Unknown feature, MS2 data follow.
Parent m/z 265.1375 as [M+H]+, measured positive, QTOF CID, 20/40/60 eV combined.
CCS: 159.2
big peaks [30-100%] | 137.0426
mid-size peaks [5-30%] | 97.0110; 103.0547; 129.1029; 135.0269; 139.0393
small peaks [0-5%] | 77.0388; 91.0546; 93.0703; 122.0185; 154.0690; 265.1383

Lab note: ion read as [M+H]+, so M = 265.1375 - 1.0073 = 264.1302 Da.
For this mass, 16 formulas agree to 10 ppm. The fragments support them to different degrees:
C11H21FN2O2S -2.1 ppm, 23%
C14H20N2OS +2.2 ppm, 95%
C19H17F -4.6 ppm, 11%
C7H17FN8S +8.1 ppm, 86%
Record: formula C14H20N2OS; mass accuracy +2.2 ppm; RDBE 6; chosen by fragment support.
Fragment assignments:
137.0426 C8H9S+, loss of C6H12N2O
135.0269 C8H7S+, loss of C6H14N2O
129.1029 C6H13N2O+, loss of C8H8S
97.0110 C5H5S+, loss of C9H16N2O
Identification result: 3-(1-methylcyclobutyl)-1-(4,5,6,7-tetrahydro-1-benzothiophen-4-yl)urea (C14H20N2OS) with SMILES CC1(NC(=O)NC2CCCc3sccc32)CCC1.
